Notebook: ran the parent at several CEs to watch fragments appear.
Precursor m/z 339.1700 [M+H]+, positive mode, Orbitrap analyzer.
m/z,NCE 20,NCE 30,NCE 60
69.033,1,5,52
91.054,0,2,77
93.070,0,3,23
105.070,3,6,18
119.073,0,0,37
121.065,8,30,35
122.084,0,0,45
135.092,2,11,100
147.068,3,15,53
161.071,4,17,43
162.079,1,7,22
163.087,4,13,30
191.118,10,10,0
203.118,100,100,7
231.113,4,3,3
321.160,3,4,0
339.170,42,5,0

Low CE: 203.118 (C12H15N2O+) most intense. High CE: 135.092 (C8H11N2+) most intense.
FRAGMENTS: 203.118 C12H15N2O+; 191.118 C11H15N2O+; 163.087 C9H11N2O+; 162.079 C9H10N2O+; 161.071 C9H9N2O+; 147.068 C9H9NO+; 135.092 C8H11N2+; 122.084 C7H10N2+
FORMULA: C20H22N2O3
SMILES: Cc1ccc(NC(=O)COc2ccccc2C)cc1NC(=O)C1CC1
